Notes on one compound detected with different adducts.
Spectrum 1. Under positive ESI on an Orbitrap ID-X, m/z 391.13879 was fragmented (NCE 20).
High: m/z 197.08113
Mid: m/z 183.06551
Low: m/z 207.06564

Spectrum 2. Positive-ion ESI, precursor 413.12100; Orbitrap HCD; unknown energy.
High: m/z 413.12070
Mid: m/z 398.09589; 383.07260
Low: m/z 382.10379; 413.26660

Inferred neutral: 390.1315 from 391.13879 as [M+H]+, 390.1318 from 413.12100 as [M+Na]+
Formula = C20H22O8
Fragments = from the [M+Na]+ precursor, 398.09589 C19H19NaO8+; 383.07260 C18H16NaO8+; 382.10379 C19H19NaO7+
Smiles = COc1cc2c(c(OC)c1OC)OCC1c3cc(O)c(OC)c(OC)c3OC21
